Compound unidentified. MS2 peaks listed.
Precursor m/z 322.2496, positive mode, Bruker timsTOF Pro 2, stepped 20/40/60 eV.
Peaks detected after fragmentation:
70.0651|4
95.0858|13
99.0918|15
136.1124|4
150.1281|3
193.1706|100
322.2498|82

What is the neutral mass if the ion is [M+H]+? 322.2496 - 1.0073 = 321.2423 Da.
At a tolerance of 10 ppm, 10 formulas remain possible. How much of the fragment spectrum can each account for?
C11H31N9S 0.0 ppm, 23%
C18H31N3O2 +2.2 ppm, 100%
C11H28FN9O +7.0 ppm, 95%
C13H29F2N7 -9.1 ppm, 23%
C16H30F3N3 +9.8 ppm, 23%
In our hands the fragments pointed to C18H31N3O2: +2.2 ppm, RDBE 5.
Consistent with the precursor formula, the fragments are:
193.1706 C12H21N2+, loss of C6H11NO2
136.1124 C9H14N+, loss of C9H18N2O2
99.0918 C5H11N2+, loss of C13H21NO2
95.0858 C7H11+, loss of C11H21N3O2
70.0651 C4H8N+, loss of C14H24N2O2
The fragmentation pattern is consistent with O=C(CCN1CCN(C2CC3CCC2C3)CC1)N1CCOCC1, formula C18H31N3O2.
